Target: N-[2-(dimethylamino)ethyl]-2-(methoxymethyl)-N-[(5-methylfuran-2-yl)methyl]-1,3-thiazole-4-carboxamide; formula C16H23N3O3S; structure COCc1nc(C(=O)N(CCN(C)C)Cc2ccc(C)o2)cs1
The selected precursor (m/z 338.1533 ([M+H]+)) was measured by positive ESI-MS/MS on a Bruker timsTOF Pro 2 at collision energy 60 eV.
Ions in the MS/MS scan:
167.0277 : 9 C7H7N2OS+
156.0118 : 2 C6H6NO2S+
155.0276 : 4 C6H7N2OS+
127.0092 : 18 C5H5NOS+
126.0013 : 3 C5H4NOS+
98.0069 : 3 C4H4NS+
95.0497 : 100 C6H7O+
CCS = 181.4
